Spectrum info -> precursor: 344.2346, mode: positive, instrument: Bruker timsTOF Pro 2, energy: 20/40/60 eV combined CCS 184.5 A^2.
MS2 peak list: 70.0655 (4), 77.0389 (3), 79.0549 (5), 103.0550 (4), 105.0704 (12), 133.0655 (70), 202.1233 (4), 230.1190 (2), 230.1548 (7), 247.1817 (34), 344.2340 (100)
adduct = [M+H]+
formula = C20H29N3O2
smiles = CCc1ccc(C(=O)N2CCCC(CNC(=O)C3CCCN3)C2)cc1
